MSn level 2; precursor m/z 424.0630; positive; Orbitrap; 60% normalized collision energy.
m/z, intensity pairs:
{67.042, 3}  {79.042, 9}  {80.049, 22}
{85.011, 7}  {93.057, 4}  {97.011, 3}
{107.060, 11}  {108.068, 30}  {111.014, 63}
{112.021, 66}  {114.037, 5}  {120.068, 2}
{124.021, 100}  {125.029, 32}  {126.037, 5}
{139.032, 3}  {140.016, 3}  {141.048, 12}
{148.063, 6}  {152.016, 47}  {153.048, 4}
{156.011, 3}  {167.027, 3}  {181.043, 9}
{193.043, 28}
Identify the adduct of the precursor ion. [M+H]+. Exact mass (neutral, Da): 423.0559. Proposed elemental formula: C17H17N3O6S2. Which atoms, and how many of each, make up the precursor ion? C17H18N3O6S2+. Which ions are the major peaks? 193.043 C9H9N2OS+, 152.016 C7H6NOS+, 141.048 C6H9N2S+, 125.029 C6H7NS+, 124.021 C6H6NS+, 112.021 C5H6NS+, 111.014 C5H5NS+, 80.049 C5H6N+. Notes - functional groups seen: carboxylic acid, ester, amide, lactam, thioether, pyridine. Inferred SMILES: CC(=O)OCC1=C(C(=O)O)N2C(=O)C(NC(=O)CSc3ccncc3)C2SC1. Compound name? cephapirin.
